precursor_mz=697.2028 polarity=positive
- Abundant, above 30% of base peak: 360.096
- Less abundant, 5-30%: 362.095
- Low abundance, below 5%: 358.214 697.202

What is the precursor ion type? [2M+Na]+
What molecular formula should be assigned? C16H17F2N3OS
RDBE: 9
Which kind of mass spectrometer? Bruker timsTOF Pro 2
Energy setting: 20 eV
Collision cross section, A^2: 257.6
